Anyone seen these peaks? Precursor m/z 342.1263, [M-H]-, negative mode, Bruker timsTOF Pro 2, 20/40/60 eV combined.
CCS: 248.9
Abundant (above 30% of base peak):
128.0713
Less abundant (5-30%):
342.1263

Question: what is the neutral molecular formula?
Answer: C15H19F2N3O4
Question: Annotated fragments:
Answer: 128.0713 C6H10NO2-
Question: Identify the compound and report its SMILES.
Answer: O=C(O)C1CCCN(C(=O)NCc2cccnc2OCC(F)F)C1
Question: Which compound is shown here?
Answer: 1-({[2-(2,2-difluoroethoxy)pyridin-3-yl]methyl}carbamoyl)piperidine-3-carboxylic acid
